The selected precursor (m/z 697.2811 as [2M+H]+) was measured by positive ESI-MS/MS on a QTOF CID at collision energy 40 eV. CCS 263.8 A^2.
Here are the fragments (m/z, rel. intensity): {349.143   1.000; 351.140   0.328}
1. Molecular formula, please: C17H21ClN4O2
2. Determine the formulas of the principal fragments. 349.143 C17H22ClN4O2+
3. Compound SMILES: CCc1nnc2n1CC(NC(=O)COCc1ccccc1Cl)CC2
